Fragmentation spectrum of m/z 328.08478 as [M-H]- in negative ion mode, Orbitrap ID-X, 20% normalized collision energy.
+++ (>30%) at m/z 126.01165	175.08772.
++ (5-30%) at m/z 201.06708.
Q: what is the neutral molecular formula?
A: C17H16ClN3O2
Q: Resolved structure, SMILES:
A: O=C(Nc1ccc(Cl)cc1)Nc1ccc(N2CCCC2=O)cc1
